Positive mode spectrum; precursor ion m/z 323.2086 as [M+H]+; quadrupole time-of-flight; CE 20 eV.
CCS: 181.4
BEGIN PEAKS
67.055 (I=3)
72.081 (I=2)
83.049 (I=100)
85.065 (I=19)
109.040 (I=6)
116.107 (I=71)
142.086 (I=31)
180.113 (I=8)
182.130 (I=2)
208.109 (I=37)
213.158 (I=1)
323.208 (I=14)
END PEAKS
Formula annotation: C16H26N4O3. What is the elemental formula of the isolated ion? C16H27N4O3+. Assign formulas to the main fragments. 208.109 C10H14N3O2+; 116.107 C6H14NO+; 83.049 C5H7O+. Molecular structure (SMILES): CC(C)C(NC(=O)N(C)C1CCOCC1)c1nc(C2CC2)no1.
